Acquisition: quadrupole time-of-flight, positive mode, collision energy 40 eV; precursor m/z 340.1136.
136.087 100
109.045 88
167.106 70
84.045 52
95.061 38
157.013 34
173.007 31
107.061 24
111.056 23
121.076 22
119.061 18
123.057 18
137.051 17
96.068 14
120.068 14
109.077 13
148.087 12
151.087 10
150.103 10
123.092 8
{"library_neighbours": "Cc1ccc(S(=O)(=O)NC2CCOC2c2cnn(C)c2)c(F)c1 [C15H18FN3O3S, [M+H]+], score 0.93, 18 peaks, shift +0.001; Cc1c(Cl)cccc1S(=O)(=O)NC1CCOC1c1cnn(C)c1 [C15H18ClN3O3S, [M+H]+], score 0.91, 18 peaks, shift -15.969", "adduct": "[M+H]+", "neutral_mass": "339.1053", "candidate_formulas": "C15H18FN3O3S (+3.0 ppm), C9H19FN7O2PS (+6.1 ppm), C12H20ClF2N5S (-9.7 ppm); 74 CHNOPSFCl formulas within 10 ppm", "formula": "C15H18FN3O3S", "smiles": "Cc1ccc(F)c(S(=O)(=O)NC2CCOC2c2cnn(C)c2)c1"}
